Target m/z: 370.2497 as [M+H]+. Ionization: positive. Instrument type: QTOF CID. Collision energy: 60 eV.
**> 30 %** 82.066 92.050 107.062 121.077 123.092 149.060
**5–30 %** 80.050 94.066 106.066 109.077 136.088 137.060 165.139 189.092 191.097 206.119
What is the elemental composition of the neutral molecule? C22H31N3O2
Deduced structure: c12cc(C(NCc3ccc(N(C)C(C)C)nc3)C(C)C)ccc1OCCO2
Molecule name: 5-({[1-(2,3-dihydro-1,4-benzodioxin-6-yl)-2-methylpropyl]amino}methyl)-N-methyl-N-(propan-2-yl)pyridin-2-amine
